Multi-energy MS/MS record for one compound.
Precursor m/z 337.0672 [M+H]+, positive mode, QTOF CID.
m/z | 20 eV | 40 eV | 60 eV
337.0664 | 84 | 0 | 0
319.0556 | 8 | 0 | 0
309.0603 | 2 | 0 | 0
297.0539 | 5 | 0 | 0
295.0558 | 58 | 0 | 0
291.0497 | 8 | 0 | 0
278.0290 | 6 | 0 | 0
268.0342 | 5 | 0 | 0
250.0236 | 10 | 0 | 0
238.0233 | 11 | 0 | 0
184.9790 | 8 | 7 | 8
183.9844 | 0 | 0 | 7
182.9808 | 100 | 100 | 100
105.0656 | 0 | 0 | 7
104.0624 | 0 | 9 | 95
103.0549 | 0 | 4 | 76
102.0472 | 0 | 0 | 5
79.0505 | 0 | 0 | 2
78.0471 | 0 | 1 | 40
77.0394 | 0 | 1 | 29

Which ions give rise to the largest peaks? 295.0558 C12H16BrN4+, 182.9808 C8H8Br+, 104.0624 C8H8+, 103.0549 C8H7+, 77.0394 C6H5+
Which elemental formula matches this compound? C14H17BrN4O
Assigned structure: CC(=O)NCCc1cn(Cc2cccc(C)c2Br)nn1
